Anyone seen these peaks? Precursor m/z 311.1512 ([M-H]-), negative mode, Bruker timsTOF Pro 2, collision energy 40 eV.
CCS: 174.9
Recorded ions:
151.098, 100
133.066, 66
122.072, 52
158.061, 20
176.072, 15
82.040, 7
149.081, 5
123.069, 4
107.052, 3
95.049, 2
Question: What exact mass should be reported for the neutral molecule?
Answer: 312.1586
Question: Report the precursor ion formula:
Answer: C17H19N4O2-
Question: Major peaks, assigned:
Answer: 176.072 C10H10NO2-, 158.061 C10H8NO-, 151.098 C7H11N4-, 149.081 C7H9N4-, 133.066 C9H9O-, 123.069 C5H7N4-, 122.072 C6H8N3-, 82.040 C3H4N3-
Question: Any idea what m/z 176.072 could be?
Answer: C10H10NO2-
Question: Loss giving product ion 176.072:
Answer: C7H9N3
Question: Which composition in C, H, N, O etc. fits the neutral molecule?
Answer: C17H20N4O2
Question: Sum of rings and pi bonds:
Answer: 10
Question: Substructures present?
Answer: amide, benzene ring, pyrrolidine
Question: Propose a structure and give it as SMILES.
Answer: Cc1nc(C2CCCN2C(=O)C2COc3ccccc3C2)n[nH]1
